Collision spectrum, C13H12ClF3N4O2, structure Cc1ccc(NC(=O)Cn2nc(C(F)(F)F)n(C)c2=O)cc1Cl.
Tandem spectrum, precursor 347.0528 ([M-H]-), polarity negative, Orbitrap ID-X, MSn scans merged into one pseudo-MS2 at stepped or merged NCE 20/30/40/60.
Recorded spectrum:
m/e | norm. int. | label
---: | ---: | ---:
41.9983 | 10 | CNO-
85.0401 | 5 | 
97.0206 | 13 | 
140.0272 | 100 | C7H7ClN-
150.9997 | 14 | 
166.0231 | 69 | C4H3F3N3O-
180.0380 | 3 | 
195.0327 | 51 | 
222.0197 | 54 | 
347.0517 | 45 | C13H11ClF3N4O2-
